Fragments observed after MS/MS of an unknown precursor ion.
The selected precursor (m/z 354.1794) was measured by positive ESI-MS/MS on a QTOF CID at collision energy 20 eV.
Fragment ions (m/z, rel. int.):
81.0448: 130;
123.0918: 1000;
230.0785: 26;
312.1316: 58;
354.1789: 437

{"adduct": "[M+H]+", "neutral_mass": "353.1715", "precursor_ion": "C18H23F3N3O+", "formula": "C18H22F3N3O", "rdbe": "8", "groups": "alcohol, tertiary amine, benzene ring, pyrrolidine, pyrazole, trifluoromethyl", "smiles": "CC(C)n1nccc1CN1CC(O)CC1c1ccccc1C(F)(F)F", "name": "1-{[1-(propan-2-yl)-1H-pyrazol-5-yl]methyl}-5-[2-(trifluoromethyl)phenyl]pyrrolidin-3-ol"}
